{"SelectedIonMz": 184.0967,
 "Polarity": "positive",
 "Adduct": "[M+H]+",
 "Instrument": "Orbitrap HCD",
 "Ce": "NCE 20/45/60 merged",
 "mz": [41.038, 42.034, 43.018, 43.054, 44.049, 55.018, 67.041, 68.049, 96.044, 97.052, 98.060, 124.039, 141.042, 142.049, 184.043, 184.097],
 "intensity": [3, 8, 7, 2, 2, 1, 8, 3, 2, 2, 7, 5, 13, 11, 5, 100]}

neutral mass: 183.0895
precursor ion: C9H14NO3+
fragments: 142.049 C6H8NO3+; 141.042 C6H7NO3+; 124.039 C6H6NO2+; 98.060 C5H8NO+; 68.049 C4H6N+; 67.041 C4H5N+; 41.038 C3H5+
neutral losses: C3H6 (propene) to 142.049
formula: C9H13NO3
rdbe: 4
groups: carboxylic acid
smiles: Cc1nc(CC(C)C)oc1C(=O)O
